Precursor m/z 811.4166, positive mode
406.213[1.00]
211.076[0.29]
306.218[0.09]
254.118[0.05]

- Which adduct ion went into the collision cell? [2M+H]+
- Best-fit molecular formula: C24H27N3O3
- Interpreted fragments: 406.213 C24H28N3O3+; 254.118 C16H16NO2+; 211.076 C14H11O2+
- Best-matching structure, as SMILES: COc1ccc(C(=O)N2CCOCC2c2c(C)nn(C)c2C)cc1-c1ccccc1
- Instrument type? Bruker timsTOF Pro 2
- Collision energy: 20/40/60 eV combined
- Collision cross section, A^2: 285.4
